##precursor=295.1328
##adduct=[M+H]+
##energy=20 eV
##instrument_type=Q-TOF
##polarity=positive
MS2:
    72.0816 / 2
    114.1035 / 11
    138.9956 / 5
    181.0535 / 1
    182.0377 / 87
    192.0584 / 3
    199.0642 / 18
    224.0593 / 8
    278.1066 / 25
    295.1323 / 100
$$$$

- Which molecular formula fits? C14H19ClN4O
- What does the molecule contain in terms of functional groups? amide; guanidine; benzene ring; aryl chloride
- Give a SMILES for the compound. C=C(C)CNC(N)=NCCNC(=O)c1ccc(Cl)cc1
- Can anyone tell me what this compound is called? N-[2-({amino[(2-methylprop-2-en-1-yl)amino]methylidene}amino)ethyl]-4-chlorobenzamide
